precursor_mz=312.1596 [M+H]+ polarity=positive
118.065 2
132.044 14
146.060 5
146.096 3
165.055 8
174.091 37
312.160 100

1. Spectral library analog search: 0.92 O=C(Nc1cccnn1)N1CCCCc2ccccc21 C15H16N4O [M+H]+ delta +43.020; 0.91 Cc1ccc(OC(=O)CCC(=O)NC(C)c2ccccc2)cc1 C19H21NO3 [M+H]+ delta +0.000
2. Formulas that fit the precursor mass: C19H21NO3 (+0.6 ppm), C12H21N7OS (-1.6 ppm), C14H24F3NOS (-2.4 ppm), C11H25N3O5S (+2.7 ppm); 15 CHNOPSFCl formulas within 5 ppm
3. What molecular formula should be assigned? C19H21NO3
4. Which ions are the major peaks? 174.091 C11H12NO+; 165.055 C9H9O3+; 146.096 C10H12N+; 146.060 C9H8NO+; 132.044 C8H6NO+
5. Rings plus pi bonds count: 10
6. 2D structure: C(=O)(c1ccc(OC)c(OC)c1)N1CCCCc2ccccc21
7. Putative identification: 1-(3,4-dimethoxybenzoyl)-2,3,4,5-tetrahydro-1H-1-benzazepine
8. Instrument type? Orbitrap ID-X
9. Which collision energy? 20% (normalized)
